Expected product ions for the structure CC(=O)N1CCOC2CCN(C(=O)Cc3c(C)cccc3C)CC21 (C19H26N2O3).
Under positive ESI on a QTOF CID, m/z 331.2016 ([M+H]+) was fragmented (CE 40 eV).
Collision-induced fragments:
| m/z | rel. int. |
|---|---|
| 82.0656 | 119 |
| 84.0814 | 49 |
| 86.0607 | 97 |
| 91.0549 | 55 |
| 100.0763 | 30 |
| 114.0916 | 68 |
| 117.0705 | 23 |
| 119.0859 | 999 |
| 126.0918 | 52 |
| 143.1183 | 240 |
| 156.1023 | 27 |
| 167.1187 | 23 |
| 185.1289 | 618 |
Ion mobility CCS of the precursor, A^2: 177.5
